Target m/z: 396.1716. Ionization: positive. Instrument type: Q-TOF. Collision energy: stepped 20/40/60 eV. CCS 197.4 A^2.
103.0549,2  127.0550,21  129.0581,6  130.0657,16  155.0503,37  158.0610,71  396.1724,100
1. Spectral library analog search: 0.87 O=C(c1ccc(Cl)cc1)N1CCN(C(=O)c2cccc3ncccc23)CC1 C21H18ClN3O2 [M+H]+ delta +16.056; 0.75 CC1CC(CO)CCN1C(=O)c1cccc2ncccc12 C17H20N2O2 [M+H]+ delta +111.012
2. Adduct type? [M+H]+
3. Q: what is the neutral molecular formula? C25H21N3O2
4. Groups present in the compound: amide; benzene ring; pyridine; piperazine
5. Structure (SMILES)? O=C(c1cccc2ccccc12)N1CCN(C(=O)c2cccc3ncccc23)CC1
